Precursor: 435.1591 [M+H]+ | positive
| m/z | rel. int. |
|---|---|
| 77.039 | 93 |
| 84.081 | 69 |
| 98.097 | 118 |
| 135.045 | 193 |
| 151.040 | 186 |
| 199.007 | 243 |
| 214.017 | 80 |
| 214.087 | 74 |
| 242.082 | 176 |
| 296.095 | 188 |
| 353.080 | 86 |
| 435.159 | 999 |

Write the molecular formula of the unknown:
C21H26N2O6S
Substructure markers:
135.045 = methylenedioxybenzyl or methoxybenzoyl, 84.081 = tetrahydropyridinium (piperidine type), 77.039 = phenyl
Give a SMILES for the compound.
COc1cc(O)cc(NC(=O)c2ccc(OC)c(S(=O)(=O)N3CCCCC3C)c2)c1
Instrument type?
Bruker timsTOF Pro 2
Collision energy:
20/40/60 eV combined
CCS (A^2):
212.9
